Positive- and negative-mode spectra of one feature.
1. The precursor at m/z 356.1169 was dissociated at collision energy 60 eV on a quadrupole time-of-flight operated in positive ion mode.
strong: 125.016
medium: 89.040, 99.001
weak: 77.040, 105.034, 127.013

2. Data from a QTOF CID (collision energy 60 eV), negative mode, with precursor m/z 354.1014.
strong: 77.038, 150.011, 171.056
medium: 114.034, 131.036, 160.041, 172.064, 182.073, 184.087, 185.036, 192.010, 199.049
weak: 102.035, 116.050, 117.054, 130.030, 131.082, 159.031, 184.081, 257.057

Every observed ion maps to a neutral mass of 355.1096 from 356.1169 as [M+H]+, 355.1087 from 354.1014 as [M-H]-.
- Give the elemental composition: C19H18ClN3O2
- What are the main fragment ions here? from the [M-H]- precursor, 182.073 C11H8N3-; 171.056 C10H7N2O-; 150.011 C8H5ClN-; 114.034 C8H4N-; 77.038 C6H5-
- Give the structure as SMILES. n1oc(-c2ccccc2)c(NC(=O)N(C)Cc2cccc(Cl)c2)c1C
